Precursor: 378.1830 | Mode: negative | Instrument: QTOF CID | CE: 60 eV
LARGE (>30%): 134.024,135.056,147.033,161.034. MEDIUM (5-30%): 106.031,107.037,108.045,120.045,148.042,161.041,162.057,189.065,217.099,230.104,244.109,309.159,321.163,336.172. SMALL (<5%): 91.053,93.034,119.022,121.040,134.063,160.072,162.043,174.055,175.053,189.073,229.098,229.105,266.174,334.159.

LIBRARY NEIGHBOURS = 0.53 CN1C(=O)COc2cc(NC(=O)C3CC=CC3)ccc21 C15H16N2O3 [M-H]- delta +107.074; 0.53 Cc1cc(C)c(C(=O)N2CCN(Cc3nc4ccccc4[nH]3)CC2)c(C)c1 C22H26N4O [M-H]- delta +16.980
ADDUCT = [M-H]-
NEUTRAL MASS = 379.1896
CANDIDATE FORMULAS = C22H25N3O3 (+1.8 ppm), C11H28ClF2N7O3 (-2.0 ppm), C22H25F4N (-5.4 ppm), C15H30N3O6P (+8.1 ppm), C12H28F3N5O3S (+10.0 ppm); 58 CHNOPSFCl formulas within 10 ppm
FORMULA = C22H25N3O3
FRAGMENTS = 147.033 C8H5NO2-, 135.056 C7H7N2O-, 134.024 C7H4NO2-
GROUPS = amide; lactam; tertiary amine; benzene ring; piperidine
SMILES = CN1C(=O)COc2ccc(NC(=O)C3CCN(Cc4ccccc4)CC3)cc21
